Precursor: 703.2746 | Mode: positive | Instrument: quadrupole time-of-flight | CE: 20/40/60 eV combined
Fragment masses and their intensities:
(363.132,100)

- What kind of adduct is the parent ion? [2M+Na]+
- What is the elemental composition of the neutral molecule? C19H20N2O4
